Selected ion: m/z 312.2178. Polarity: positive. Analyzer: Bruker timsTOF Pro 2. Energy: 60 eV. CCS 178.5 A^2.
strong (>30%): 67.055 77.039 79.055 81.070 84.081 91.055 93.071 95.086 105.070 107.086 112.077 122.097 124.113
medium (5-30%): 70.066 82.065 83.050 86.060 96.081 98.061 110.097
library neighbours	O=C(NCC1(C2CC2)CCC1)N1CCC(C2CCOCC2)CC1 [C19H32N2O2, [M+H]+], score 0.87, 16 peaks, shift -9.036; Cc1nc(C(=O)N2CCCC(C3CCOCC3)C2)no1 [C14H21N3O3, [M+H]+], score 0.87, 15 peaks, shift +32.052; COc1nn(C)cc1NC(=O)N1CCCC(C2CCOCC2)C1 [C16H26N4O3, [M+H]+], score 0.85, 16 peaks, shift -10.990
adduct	[M+H]+
candidate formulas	C10H29N7O2S (+0.6 ppm), C18H25N5 (-1.5 ppm), C17H29NO4 (+2.8 ppm), C15H31F2NOS (+3.5 ppm), C11H30N5O3P (+6.1 ppm); 12 CHNOPSFCl formulas within 10 ppm
formula	C17H29NO4
smiles	O=C(CC1(O)CCOCC1)N1CCCC(C2CCOCC2)C1
name	2-(4-hydroxyoxan-4-yl)-1-[3-(oxan-4-yl)piperidin-1-yl]ethan-1-one
